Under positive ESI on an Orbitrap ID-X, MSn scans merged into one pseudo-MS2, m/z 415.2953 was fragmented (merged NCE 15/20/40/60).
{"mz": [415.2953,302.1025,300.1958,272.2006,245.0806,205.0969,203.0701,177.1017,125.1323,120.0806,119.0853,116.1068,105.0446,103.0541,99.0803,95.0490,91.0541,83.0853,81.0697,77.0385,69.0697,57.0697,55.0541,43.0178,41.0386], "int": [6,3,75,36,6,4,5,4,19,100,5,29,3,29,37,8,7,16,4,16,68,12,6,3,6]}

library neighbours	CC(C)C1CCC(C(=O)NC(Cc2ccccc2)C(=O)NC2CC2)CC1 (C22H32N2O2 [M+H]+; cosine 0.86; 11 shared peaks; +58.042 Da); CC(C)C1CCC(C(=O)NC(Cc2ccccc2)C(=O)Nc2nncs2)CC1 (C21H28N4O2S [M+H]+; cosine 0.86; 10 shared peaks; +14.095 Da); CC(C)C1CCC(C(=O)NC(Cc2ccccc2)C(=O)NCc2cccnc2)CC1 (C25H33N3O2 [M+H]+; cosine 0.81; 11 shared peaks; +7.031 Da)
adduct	[M+H]+
formula	C25H38N2O3
diagnostic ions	120.0806 = phenylalanine immonium, 77.0385 = phenyl, 57.0697 = butyl cation
smiles	CC(C)C1CCC(C(=O)NC(Cc2ccccc2)C(=O)NCC2CCOCC2)CC1
